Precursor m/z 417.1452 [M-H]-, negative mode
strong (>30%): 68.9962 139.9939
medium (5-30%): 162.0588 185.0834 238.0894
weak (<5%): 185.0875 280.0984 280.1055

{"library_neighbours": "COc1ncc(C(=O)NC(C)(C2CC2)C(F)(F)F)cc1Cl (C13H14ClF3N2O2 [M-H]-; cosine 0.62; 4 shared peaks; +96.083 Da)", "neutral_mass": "418.1538", "formula": "C19H25F3N2O3S", "smiles": "CC1CCCCN1S(=O)(=O)c1ccc(C(=O)NC(C)(C2CC2)C(F)(F)F)cc1", "instrument": "Bruker timsTOF Pro 2", "collision_energy": "60 eV", "ccs": "198.2"}
